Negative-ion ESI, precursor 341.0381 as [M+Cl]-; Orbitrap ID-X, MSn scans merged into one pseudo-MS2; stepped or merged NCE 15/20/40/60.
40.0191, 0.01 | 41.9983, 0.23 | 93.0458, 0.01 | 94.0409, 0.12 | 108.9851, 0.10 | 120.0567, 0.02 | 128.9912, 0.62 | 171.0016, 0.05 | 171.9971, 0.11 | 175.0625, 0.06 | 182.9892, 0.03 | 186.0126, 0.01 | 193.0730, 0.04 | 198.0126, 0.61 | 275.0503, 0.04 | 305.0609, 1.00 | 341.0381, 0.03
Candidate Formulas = C14H12ClFN4O (+1.1 ppm), C10H17ClF2O6 (+1.7 ppm), C10H13F2N4O3P (-2.1 ppm); 37 CHNOPSFCl formulas within 5 ppm
Formula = C14H12ClFN4O
Smiles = Fc1cc(Cl)cc(C(=O)NC2CN(c3cnccn3)C2)c1
